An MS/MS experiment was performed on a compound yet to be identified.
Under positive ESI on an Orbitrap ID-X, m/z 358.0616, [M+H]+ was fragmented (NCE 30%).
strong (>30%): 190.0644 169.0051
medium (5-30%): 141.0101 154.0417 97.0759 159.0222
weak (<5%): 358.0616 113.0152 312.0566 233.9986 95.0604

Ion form [M+H]+; neutral M computed as 358.0616 - 1.0073 = 357.0543.
69 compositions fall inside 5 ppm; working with C14H16ClN3O4S (-1.9 ppm; RDBE 8).
Can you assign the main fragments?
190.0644 C6H12N3O2S+, loss of C8H5ClO2
169.0051 C8H6ClO2+, loss of C6H11N3O2S
159.0222 C5H7N2O2S+, loss of C9H10ClNO2
154.0417 C8H9ClN+, loss of C6H8N2O4S
141.0101 C7H6ClO+, loss of C7H11N3O3S
97.0759 C5H9N2+, loss of C9H8ClNO4S
Q: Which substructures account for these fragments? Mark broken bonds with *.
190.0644 *N(C)S(=O)(=O)c1c(C)cnn1C
169.0051 *C(C(=O)O)c1ccccc1Cl
159.0222 *S(=O)(=O)c1c(C)cnn1C
154.0417 *C(c1ccccc1Cl)N(*)C
This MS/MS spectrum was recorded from Cc1cnn(C)c1S(=O)(=O)N(C)C(C(=O)O)c1ccccc1Cl, which has the formula C14H16ClN3O4S.
